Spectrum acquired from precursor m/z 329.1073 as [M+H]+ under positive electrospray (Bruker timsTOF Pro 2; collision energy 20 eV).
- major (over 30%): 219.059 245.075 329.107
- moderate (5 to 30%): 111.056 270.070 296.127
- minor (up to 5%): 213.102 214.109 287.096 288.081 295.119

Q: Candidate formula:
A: C16H16N4O2S
Q: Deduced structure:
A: n1nc(C)oc1C(C)Sc1nc(=O)c(C)c(-c2ccccc2)[nH]1
